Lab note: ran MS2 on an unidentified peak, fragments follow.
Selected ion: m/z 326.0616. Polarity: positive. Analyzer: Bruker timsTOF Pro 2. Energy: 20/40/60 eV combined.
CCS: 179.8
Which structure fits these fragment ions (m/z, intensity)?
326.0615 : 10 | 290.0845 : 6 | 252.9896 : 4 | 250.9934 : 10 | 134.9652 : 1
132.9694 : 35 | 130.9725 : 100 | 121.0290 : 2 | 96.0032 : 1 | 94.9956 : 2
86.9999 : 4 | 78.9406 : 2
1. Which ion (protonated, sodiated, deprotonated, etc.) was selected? [M+H]+
2. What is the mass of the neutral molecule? 325.0539
3. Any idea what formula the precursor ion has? C15H17ClNO3S+
4. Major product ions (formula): 290.0845 C15H16NO3S+, 250.9934 C12H8ClO2S+, 130.9725 C5H4ClS+
5. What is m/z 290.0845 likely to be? C15H16NO3S+
6. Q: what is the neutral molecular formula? C15H16ClNO3S
7. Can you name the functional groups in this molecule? amide; alcohol; benzene ring; thiophene; aryl chloride
8. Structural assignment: CN(CCO)C(=O)c1ccc(OCc2ccc(Cl)s2)cc1
9. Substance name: 4-[(5-chlorothiophen-2-yl)methoxy]-N-(2-hydroxyethyl)-N-methylbenzamide
